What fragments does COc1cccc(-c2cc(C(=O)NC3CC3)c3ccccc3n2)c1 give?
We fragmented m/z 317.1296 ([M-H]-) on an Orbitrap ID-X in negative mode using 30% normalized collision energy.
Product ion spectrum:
234.0924 100
252.1031 10
82.0295 6
317.1299 5
248.1081 4
278.0827 3
264.1035 2
